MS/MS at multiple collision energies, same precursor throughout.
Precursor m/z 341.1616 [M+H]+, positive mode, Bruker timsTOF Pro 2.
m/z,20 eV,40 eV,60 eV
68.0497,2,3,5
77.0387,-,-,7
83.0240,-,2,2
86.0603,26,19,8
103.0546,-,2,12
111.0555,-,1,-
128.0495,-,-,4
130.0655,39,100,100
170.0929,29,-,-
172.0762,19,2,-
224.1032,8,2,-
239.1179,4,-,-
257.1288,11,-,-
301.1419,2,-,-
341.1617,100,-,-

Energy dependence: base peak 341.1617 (C18H21N4O3+) at low CE -> 130.0655 (C9H8N+) at high CE.
Interpreted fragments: 257.1288 C15H17N2O2+; 172.0762 C11H10NO+; 170.0929 C7H12N3O2+; 130.0655 C9H8N+; 86.0603 C4H8NO+. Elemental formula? C18H20N4O3. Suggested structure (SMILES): Cc1noc(C2CC(O)CN2C(=O)CCn2ccc3ccccc32)n1.
